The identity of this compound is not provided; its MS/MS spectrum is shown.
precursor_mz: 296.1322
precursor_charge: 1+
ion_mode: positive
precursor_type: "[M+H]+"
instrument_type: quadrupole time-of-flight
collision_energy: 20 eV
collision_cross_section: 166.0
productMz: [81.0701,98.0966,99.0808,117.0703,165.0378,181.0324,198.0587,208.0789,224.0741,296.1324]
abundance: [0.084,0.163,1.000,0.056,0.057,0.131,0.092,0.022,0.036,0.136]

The [M+H]+ assignment implies a neutral mass of 296.1322 - 1.0073 = 295.1249 Da.
Neutral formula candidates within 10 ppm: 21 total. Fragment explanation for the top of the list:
C13H15F2N5O +1.5 ppm, 100%
C15H21NO3S +2.4 ppm, 100%
C8H18FN7O2S +7.6 ppm, 100%
Tie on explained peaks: C15H21NO3S vs C13H15F2N5O. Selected C15H21NO3S at +2.4 ppm, RDBE 6.
Observed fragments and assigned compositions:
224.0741 C11H14NO2S+, loss of C4H8O
198.0587 C9H12NO2S+, loss of C6H10O
181.0324 C9H9O2S+, loss of C6H13NO
165.0378 C9H9OS+, loss of C6H13NO2
117.0703 C9H9+, loss of C6H13NO3S
99.0808 C6H11O+, loss of C9H11NO2S
98.0966 C6H12N+, loss of C9H10O3S
81.0701 C6H9+, loss of C9H13NO3S
Structural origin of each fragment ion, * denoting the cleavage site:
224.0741 *C(C)NS(=O)(=O)c1ccc2c(c1)CCC2
198.0587 *NS(=O)(=O)c1ccc2c(c1)CCC2
181.0324 *S(=O)(=O)c1ccc2c(c1)CCC2
117.0703 *c1ccc2c(c1)CCC2
Best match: N-[1-(oxolan-2-yl)ethyl]-2,3-dihydro-1H-indene-5-sulfonamide (C15H21NO3S), SMILES CC(NS(=O)(=O)c1ccc2c(c1)CCC2)C1CCCO1
